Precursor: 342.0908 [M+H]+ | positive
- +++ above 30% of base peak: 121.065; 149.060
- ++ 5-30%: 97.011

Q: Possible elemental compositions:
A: C17H15N3O3S (+0.3 ppm), C8H15F4N3O7 (-3.2 ppm), C10H18ClFN5O3P (+4.5 ppm); 44 CHNOPSFCl formulas within 5 ppm
Q: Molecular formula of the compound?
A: C17H15N3O3S
Q: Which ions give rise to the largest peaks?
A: 149.060 C9H9O2+; 121.065 C8H9O+
Q: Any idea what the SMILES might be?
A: COC(=O)c1ccc(CSc2nc(=O)n3cccc(C)c3n2)cc1
Q: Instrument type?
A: Orbitrap ID-X
Q: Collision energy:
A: 60% (normalized)
